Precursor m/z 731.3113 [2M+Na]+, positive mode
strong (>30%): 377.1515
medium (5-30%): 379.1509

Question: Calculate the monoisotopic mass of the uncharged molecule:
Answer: 354.1613
Question: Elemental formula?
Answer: C17H26N2O4S
Question: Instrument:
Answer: Bruker timsTOF Pro 2
Question: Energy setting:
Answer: 40 eV
Question: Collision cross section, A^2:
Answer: 258.2
